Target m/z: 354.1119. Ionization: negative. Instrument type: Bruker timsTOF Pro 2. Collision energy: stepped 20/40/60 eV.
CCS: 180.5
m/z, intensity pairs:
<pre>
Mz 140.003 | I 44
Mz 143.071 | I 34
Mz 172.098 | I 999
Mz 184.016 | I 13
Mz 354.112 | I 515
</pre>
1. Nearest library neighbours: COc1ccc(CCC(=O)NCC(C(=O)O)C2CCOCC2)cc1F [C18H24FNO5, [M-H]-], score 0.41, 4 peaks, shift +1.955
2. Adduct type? [M-H]-
3. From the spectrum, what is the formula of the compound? C17H22ClNO5
4. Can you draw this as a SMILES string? COc1ccc(Cl)cc1CC(=O)NCC(C(=O)O)C1CCOCC1
